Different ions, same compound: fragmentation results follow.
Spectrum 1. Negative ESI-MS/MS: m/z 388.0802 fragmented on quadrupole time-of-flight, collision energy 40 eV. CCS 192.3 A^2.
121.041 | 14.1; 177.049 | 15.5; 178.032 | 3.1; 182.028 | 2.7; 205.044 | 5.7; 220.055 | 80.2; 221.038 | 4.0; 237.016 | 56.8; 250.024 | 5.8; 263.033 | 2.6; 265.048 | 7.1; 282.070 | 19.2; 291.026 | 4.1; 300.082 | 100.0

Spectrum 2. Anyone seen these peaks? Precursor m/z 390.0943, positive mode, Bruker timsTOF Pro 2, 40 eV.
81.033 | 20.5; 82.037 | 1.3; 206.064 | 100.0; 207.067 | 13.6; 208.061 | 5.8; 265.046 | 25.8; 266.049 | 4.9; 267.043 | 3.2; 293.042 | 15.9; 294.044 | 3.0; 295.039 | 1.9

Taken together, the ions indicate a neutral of 389.0875 from 388.0802 as [M-H]-; 389.0870 from 390.0943 as [M+H]+.
FORMULA: C18H19N3O3S2
FRAGMENTS: from the [M+H]+ precursor, 293.042 C13H13N2O2S2+; 265.046 C12H13N2OS2+; 81.033 C5H5O+
SMILES: CC(Sc1nc2sc3c(c2c(=O)[nH]1)CCCC3)C(=O)NCc1ccco1
